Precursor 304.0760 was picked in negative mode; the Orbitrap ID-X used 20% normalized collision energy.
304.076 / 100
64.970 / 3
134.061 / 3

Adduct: [M-H]-
Candidate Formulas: C14H15N3O3S (-0.4 ppm), C17H11F4N (+1.7 ppm), C10H19F3NO2PS (+2.1 ppm), C16H16ClNO3 (+4.6 ppm); 27 CHNOPSFCl formulas within 5 ppm
Formula: C14H15N3O3S
Rdbe: 9
Smiles: CC(=O)Nc1ccc(S(=O)(=O)NCc2cccnc2)cc1
